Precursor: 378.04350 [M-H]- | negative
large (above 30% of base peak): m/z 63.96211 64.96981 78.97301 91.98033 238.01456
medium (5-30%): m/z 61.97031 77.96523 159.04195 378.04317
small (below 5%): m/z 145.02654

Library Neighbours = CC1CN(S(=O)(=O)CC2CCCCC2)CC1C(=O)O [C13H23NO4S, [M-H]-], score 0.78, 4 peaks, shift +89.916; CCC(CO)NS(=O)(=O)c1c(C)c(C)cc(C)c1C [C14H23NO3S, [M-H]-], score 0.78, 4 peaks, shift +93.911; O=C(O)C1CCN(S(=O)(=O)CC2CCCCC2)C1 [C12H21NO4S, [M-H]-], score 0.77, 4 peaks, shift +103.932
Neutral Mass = 379.0524
Formula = C15H16F3NO3S2
Smiles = COC(CNS(=O)(=O)Cc1ccc(C(F)(F)F)cc1)c1ccsc1
Instrument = Orbitrap ID-X, MSn scans merged into one pseudo-MS2
Collision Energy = NCE 20/30/40/60 merged
